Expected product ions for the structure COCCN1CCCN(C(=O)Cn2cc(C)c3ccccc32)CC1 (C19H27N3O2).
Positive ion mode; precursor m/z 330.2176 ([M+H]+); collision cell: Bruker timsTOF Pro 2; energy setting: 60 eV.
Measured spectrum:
picco 144.0816: 100
picco 143.0737: 20
picco 115.0547: 10
picco 128.0505: 8
picco 127.0550: 6
picco 91.0548: 6
picco 146.0959: 5
picco 117.0706: 5
picco 103.0546: 4
picco 77.0389: 3
picco 130.0652: 3
picco 117.0576: 3
picco 142.0660: 2
picco 131.0731: 2
